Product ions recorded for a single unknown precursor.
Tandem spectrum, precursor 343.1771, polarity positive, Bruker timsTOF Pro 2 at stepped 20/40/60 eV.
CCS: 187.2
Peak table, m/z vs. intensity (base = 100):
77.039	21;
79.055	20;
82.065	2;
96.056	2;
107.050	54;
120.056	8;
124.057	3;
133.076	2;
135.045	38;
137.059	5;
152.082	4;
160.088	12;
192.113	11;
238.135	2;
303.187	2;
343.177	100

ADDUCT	[M+H]+
NEUTRAL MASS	342.1692
PRECURSOR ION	C18H23N4O3+
FRAGMENTS	192.113 C10H14N3O+; 160.088 C9H10N3+; 137.059 C8H9O2+; 135.045 C8H7O2+; 120.056 C6H6N3+; 107.050 C7H7O+; 79.055 C6H7+; 77.039 C6H5+
FORMULA	C18H22N4O3
RDBE	10
GROUPS	amide, methoxy, aniline nitrogen, pyrrolidine, furan, pyrimidine
SMILES	COC1CC(CNC(=O)c2ccoc2C2CC2)N(c2ccncn2)C1
